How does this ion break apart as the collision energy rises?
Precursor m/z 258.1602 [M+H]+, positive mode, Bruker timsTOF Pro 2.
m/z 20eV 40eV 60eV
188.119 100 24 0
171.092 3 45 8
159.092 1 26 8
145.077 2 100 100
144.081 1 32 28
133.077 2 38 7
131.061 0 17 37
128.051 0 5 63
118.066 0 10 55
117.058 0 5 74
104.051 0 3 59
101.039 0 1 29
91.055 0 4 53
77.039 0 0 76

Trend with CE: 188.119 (C11H14N3+) dominant early, 145.077 (C9H9N2+) dominant late.
Formula	C15H19N3O
Smiles	CC(C)C(=O)N1CCN(c2ccccc2C#N)CC1
